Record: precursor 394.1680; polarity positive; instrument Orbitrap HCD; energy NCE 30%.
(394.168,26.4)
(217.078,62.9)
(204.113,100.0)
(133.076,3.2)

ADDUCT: [M+H]+
NEUTRAL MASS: 393.1601
FORMULA: C21H20FN5O2
PRECURSOR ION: C21H21FN5O2+
FRAGMENTS: 217.078 C12H10FN2O+, 204.113 C11H14N3O+, 133.076 C8H9N2+
SMILES: Cc1cc(C(=O)NCCn2nc(-c3ccc(F)cc3)ccc2=O)nc(C2CC2)n1
